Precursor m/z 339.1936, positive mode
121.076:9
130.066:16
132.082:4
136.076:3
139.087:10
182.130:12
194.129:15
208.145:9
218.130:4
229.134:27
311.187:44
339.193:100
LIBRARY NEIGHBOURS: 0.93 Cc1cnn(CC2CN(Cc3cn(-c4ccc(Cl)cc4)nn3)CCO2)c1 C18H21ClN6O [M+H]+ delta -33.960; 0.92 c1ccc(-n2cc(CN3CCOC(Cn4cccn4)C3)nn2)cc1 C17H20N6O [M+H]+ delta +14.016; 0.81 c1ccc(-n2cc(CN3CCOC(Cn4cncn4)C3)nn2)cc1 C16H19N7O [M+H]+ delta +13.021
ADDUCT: [M+H]+
CANDIDATE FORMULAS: C16H31ClO5 (+1.0 ppm), C18H22N6O (+2.4 ppm), C17H32ClFOS (+5.0 ppm), C13H22F4N6 (+6.3 ppm), C17H29F3OS (-8.3 ppm); 35 CHNOPSFCl formulas within 10 ppm
FORMULA: C18H22N6O
FRAGMENTS: 194.129 C10H16N3O+; 182.130 C9H16N3O+; 139.087 C7H11N2O+
SMILES: Cc1cnn(CC2CN(Cc3cn(-c4ccccc4)nn3)CCO2)c1
NAME: 2-[(4-methyl-1H-pyrazol-1-yl)methyl]-4-[(1-phenyl-1H-1,2,3-triazol-4-yl)methyl]morpholine
INSTRUMENT: Bruker timsTOF Pro 2
COLLISION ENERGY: 20 eV
CCS: 182.5
